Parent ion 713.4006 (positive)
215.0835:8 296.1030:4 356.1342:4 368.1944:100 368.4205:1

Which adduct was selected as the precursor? [2M+Na]+. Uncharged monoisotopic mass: 345.2052. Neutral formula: C19H27N3O3. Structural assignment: CCC(C)C(C)(O)CNC(=O)CCCc1nc2ccccc2c(=O)[nH]1. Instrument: Bruker timsTOF Pro 2. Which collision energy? 60 eV. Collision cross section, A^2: 252.7.
